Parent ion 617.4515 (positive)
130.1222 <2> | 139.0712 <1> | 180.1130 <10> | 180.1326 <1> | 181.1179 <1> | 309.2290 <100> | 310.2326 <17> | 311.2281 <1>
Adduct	[2M+H]+
Neutral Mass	308.2212
Formula	C16H28N4O2
Precursor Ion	C32H57N8O4+
Fragments	309.2290 C16H29N4O2+, 180.1130 C9H14N3O+
Rdbe	5
Groups	alcohol; urea; piperidine; pyrazole
Smiles	Cc1nn(C(C)C)c(C)c1NC(=O)N1CCC(C(C)O)CC1
Instrument	Bruker timsTOF Pro 2
Collision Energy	40 eV
Ccs	258.0
